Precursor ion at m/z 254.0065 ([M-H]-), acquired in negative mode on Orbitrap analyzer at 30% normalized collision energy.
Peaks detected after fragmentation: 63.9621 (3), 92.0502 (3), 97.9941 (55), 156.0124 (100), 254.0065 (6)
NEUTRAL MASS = 255.0136
PRECURSOR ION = C9H8N3O2S2-
FRAGMENTS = 156.0124 C6H6NO2S-, 97.9941 C3H2N2S-
FORMULA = C9H9N3O2S2
CLASS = Benzenesulfonamides
NAME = sulfathiazole
SMILES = Nc1ccc(S(=O)(=O)Nc2nccs2)cc1
